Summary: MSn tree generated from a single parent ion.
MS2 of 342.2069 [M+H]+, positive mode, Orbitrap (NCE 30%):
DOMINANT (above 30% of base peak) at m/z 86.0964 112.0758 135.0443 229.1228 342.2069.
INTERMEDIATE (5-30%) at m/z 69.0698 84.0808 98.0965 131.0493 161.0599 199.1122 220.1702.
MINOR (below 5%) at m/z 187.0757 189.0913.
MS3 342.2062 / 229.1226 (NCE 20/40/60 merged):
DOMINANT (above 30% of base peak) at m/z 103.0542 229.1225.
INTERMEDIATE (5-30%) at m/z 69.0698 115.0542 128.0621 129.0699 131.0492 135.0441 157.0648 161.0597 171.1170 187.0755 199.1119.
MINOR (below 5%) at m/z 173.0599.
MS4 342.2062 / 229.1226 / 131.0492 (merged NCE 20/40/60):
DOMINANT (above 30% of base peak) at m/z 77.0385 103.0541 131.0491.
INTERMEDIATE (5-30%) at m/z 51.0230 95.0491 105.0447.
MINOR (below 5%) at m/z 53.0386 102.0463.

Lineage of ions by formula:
C21H28NO3+, minus C6H11NO gives C15H17O2+, minus C6H10O gives C9H7O+
Formula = C21H27NO3
Class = Organoheterocyclic compounds > Benzodioxoles
Np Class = Alkaloids / Lysine alkaloids / Piperidine alkaloids
Name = Pipernonaline
Smiles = O=C(C=CCCCCC=Cc1ccc2c(c1)OCO2)N1CCCCC1
